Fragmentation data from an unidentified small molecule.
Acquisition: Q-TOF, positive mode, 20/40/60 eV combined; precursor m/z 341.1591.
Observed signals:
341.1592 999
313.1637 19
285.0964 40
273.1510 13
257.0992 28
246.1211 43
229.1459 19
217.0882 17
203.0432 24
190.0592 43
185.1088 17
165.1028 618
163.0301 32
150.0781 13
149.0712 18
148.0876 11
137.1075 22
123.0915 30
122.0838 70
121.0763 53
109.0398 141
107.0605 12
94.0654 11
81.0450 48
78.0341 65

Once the [M+H]+ adduct is accounted for, M = 341.1591 - 1.0073 = 340.1518 Da.
50 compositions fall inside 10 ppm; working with C16H19F3N4O (+2.1 ppm; RDBE 8).
The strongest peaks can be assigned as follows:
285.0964 C12H12F3N4O+, loss of butene (C4H8)
246.1211 C11H15F3N3+, loss of C5H5NO
190.0592 C7H7F3N3+, loss of C9H13NO
165.1028 C9H13N2O+, loss of C7H7F3N2
122.0838 C7H10N2+, loss of C9H10F3N2O
121.0763 C7H9N2+, loss of C9H11F3N2O
109.0398 C5H5N2O+, loss of C11H15F3N2
81.0450 C4H5N2+, loss of C12H15F3N2O
78.0341 C5H4N+, loss of C11H16F3N3O
Here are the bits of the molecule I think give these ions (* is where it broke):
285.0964 *c1cc(C(=O)N(CC(F)(F)F)c2ccccn2)n(C)n1
165.1028 *C(=O)c1cc(C(C)(C)C)nn1C
109.0398 *C(=O)c1cc(*)nn1C
81.0450 *c1cc(*)n(C)n1
So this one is 3-tert-butyl-1-methyl-N-(pyridin-2-yl)-N-(2,2,2-trifluoroethyl)-1H-pyrazole-5-carboxamide, C16H19F3N4O, with SMILES Cn1nc(C(C)(C)C)cc1C(=O)N(CC(F)(F)F)c1ccccn1.
